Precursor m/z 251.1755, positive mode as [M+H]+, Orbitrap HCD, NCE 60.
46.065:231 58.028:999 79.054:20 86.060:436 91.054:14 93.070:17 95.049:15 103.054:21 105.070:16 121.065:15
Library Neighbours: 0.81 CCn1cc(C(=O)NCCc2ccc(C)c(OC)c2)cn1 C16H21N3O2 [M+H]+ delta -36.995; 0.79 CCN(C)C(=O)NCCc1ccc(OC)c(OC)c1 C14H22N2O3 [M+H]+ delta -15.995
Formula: C14H22N2O2
Name: rivastigmine
Smiles: c1ccc(C(C)N(C)C)cc1OC(=O)N(C)CC
